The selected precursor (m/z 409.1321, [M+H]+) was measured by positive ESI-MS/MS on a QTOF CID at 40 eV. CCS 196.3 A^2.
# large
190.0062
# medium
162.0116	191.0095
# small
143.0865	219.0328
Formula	C23H21ClN2O3
Name	methyl 1-(6-chloroquinoline-8-carbonyl)-4-phenylpiperidine-4-carboxylate
Smiles	COC(=O)C1(c2ccccc2)CCN(C(=O)c2cc(Cl)cc3cccnc23)CC1
